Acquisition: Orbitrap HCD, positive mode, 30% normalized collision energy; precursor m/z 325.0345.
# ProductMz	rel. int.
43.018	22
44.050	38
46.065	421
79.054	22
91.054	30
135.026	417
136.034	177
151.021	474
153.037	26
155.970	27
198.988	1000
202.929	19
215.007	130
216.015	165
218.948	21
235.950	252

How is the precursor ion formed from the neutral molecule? [M+H]+. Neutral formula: C10H16N2O4S3. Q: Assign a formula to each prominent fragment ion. 235.950 C6H6NO3S3+, 198.988 C8H7O2S2+, 136.034 C8H8S+, 135.026 C8H7S+, 46.065 C2H8N+. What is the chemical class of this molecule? Organoheterocyclic compounds > Thiophenes > 2,3,5-trisubstituted thiophenes. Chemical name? dorzolamide. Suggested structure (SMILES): CCNC1CC(C)S(=O)(=O)c2sc(S(N)(=O)=O)cc21.
